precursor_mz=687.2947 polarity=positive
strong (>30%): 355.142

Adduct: [2M+Na]+
Formula: C21H20N2O2
Precursor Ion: C42H40N4NaO4+
Fragments: 355.142 C21H20N2NaO2+
Instrument: Bruker timsTOF Pro 2
Collision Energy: 20 eV
Ccs: 268.8
